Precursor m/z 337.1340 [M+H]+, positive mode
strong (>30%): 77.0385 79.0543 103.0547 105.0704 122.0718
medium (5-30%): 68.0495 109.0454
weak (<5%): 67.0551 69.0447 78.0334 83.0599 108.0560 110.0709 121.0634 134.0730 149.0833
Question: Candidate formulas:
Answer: C13H25N2O4PS (-1.6 ppm), C10H23F2N2O6P (+1.6 ppm), C15H20N4O3S (+3.3 ppm), C12H16N8O4 (-8.1 ppm); 62 CHNOPSFCl formulas within 10 ppm
Question: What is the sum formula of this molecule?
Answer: C15H20N4O3S
Question: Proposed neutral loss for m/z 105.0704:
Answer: C7H12N4O3S
Question: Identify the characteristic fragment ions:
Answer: 77.0385 = phenyl
Question: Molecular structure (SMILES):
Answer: CCc1ccccc1S(=O)(=O)NCc1nnc(C2CCOC2)[nH]1
Question: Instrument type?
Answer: Bruker timsTOF Pro 2
Question: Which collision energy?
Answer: 60 eV
Question: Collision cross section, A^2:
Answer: 180.8
